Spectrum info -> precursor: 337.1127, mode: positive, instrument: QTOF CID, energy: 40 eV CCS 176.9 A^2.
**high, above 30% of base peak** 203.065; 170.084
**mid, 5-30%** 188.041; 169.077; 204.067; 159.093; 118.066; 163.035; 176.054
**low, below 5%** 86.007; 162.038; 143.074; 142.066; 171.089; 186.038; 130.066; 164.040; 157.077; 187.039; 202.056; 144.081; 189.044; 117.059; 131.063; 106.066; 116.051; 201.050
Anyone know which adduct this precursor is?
[M+H]+
Based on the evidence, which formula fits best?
C18H16N4OS
Which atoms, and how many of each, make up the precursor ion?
C18H17N4OS+
Does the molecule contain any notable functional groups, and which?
aniline nitrogen, nitrile, benzene ring, pyridine, thiazole
Molecular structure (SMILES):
Cc1ccccc1Nc1nc(Cn2ccc(C)c(C#N)c2=O)cs1
